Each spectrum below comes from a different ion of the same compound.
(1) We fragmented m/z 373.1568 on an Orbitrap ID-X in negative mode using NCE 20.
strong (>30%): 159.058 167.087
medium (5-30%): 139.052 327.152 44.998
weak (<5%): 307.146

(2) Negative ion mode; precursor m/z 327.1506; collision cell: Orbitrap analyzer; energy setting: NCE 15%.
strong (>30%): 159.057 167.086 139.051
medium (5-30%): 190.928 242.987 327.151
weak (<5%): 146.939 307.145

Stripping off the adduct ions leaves 328.1586 from 373.1568 as [M+HCOO]-, 328.1579 from 327.1506 as [M-H]-.
So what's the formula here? C19H21FN2O2. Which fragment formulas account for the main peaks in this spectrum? from the [M+HCOO]- precursor, 327.152 C19H20FN2O2-, 307.146 C19H19N2O2-, 167.087 C13H11-, 159.058 C6H8FN2O2-, 139.052 C6H7N2O2-. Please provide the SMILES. CC(NC(=O)C(c1ccccc1)c1ccccc1)C(=O)NCCF.
